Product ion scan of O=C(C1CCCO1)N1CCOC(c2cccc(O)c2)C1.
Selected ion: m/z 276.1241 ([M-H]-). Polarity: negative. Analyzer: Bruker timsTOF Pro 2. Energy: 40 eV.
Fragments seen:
87.009:16 93.035:9[C6H5O-] 106.042:7[C7H6O-] 107.050:18[C7H7O-] 115.039:27[C5H7O3-] 119.050:10[C8H7O-] 121.029:100[C7H5O2-] 123.045:11[C7H7O2-] 132.046:10[C8H6NO-] 135.045:75[C8H7O2-] 148.076:15[C9H10NO-] 156.066:10[C7H10NO3-] 160.040:49[C9H6NO2-] 178.088:37[C10H12NO2-] 248.092:20[C13H14NO4-] 276.124:44[C15H18NO4-]
Collision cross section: 170.5
